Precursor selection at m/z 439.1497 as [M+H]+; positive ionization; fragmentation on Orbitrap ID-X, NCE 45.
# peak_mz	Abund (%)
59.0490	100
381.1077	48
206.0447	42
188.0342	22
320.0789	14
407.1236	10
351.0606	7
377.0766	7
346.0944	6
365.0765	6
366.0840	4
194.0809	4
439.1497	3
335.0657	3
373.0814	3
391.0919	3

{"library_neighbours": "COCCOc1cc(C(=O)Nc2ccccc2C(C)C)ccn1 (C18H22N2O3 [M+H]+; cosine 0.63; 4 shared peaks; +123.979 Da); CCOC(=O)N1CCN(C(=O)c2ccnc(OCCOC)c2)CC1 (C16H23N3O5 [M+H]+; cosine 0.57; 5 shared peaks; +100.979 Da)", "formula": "C23H22N2O7", "fragments": "381.1077 C20H17N2O6+; 320.0789 C18H12N2O4+; 59.0490 C3H7O+", "groups": "methoxy, benzene ring, pyrimidine", "smiles": "COCCn1c(-c2cc(OC)c(OC)c(OC)c2)nc2oc3ccccc3c(=O)c2c1=O"}
